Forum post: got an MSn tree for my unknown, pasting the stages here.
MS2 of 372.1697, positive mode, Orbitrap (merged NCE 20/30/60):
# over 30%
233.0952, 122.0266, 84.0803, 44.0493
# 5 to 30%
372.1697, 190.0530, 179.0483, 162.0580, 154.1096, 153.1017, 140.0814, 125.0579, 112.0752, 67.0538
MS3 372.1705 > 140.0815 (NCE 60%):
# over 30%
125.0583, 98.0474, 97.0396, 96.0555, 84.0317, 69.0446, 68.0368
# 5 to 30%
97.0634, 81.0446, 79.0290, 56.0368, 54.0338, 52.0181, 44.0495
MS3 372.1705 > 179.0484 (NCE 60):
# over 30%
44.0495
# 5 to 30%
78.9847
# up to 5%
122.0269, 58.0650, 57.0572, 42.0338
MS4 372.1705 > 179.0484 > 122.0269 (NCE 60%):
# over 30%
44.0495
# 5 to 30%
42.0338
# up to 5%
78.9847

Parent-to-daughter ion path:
C15H26N5O4S+ -(C9H16N2O3S)-> C6H10N3O+
C15H26N5O4S+ -(C10H15N3O)-> C5H11N2O3S+ -(C2H3NO)-> C3H8NO2S+
Give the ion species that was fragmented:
[M+H]+
Chemical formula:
C15H25N5O4S
Enter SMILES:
CN(C)c1nccnc1OC1CCCN(C(=O)CN(C)S(C)(=O)=O)C1
